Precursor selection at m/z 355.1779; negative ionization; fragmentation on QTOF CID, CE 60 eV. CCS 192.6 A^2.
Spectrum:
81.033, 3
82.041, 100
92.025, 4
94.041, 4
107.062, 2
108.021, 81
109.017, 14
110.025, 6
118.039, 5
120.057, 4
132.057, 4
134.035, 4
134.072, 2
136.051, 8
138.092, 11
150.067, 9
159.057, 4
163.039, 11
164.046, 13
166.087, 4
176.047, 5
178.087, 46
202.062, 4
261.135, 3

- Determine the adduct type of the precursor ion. [M-H]-
- Neutral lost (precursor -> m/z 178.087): C9H11N3O
- Which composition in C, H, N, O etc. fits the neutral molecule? C19H24N4O3
- Contained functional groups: amide; lactam; furan; pyrazole
- SMILES: Cc1ccc(Cn2nccc2NC(=O)C2CC(=O)N(C3CCCC3)C2)o1
